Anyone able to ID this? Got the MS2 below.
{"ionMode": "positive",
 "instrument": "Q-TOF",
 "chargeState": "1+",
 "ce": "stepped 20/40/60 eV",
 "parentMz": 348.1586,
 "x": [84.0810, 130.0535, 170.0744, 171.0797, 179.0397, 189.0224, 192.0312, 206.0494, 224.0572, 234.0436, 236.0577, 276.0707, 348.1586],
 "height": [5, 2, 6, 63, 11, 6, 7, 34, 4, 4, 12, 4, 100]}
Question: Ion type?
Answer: [M+H]+
Question: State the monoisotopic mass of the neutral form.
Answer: 347.1513
Question: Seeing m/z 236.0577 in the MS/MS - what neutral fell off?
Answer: C6H12N2
Question: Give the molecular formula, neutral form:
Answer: C17H22ClN5O
Question: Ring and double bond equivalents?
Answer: 9
Question: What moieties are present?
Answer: amide; secondary amine; pyridine; pyrrolidine; pyrazole; aryl chloride
Question: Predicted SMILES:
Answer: O=C(c1nc(-n2nc(C)cc2C)ccc1Cl)N1CCC(CNC)C1
